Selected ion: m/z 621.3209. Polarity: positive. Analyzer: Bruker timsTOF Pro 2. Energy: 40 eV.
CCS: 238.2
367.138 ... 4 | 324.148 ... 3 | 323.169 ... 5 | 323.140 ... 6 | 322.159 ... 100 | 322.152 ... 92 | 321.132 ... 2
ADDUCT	[2M+Na]+
NEUTRAL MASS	299.1667
FORMULA	C14H25N3O2S
RDBE	4
